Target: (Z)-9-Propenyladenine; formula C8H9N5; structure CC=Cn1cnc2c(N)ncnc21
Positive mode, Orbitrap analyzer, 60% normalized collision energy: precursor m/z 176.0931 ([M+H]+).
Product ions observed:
strong (>30%): 136.0617 86.0034 119.0351
medium (5-30%): 94.0398
